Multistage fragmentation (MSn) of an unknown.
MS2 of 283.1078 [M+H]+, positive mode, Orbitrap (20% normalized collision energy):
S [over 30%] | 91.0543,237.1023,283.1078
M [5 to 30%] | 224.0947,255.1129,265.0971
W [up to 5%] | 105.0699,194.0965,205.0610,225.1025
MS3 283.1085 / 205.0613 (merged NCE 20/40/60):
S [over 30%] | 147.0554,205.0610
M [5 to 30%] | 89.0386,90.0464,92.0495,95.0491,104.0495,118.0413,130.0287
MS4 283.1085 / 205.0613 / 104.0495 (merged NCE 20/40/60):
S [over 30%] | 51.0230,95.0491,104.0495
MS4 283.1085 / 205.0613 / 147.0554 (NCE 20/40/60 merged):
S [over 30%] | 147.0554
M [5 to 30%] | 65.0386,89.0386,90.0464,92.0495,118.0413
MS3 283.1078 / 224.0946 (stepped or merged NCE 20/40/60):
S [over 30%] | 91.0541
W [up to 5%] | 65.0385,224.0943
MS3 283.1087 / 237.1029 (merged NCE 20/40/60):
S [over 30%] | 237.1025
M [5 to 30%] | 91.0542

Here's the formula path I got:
C16H15N2O3+, minus C6H6 gives C10H9N2O3+, minus C2H2O2 gives C8H7N2O+
C16H15N2O3+, minus C2H3O2 gives C14H12N2O+
C16H15N2O3+, minus CH2O2 gives C15H13N2O+
Q: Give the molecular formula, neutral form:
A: C16H14N2O3
Q: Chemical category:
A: Indazoles
Q: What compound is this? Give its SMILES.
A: O=C(O)COc1nn(Cc2ccccc2)c2ccccc12
Q: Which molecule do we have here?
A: bendazac
